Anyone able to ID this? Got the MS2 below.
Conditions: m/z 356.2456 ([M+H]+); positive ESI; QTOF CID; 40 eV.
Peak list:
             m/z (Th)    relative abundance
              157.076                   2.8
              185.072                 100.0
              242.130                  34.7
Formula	C20H29N5O
Smiles	CCN1CCN(CCCNC(=O)c2ccc(-n3cc(C)cn3)cc2)CC1
Name	N-[3-(4-ethylpiperazin-1-yl)propyl]-4-(4-methyl-1H-pyrazol-1-yl)benzamide
